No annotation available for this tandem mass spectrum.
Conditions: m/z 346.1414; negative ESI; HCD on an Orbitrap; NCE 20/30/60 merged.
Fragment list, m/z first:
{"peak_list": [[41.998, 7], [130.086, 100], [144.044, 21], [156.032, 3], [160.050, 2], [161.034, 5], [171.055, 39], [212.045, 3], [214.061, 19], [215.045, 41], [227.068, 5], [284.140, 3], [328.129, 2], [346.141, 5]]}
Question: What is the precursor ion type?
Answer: [M-H]-
Question: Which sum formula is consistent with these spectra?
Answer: C17H21N3O5
Question: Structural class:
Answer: Organic acids and derivatives / Carboxylic acids and derivatives
Question: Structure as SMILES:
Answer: CCC(C)C(NC(=O)C(C)n1c(=O)[nH]c2ccccc2c1=O)C(=O)O
Question: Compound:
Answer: EiM07-17663
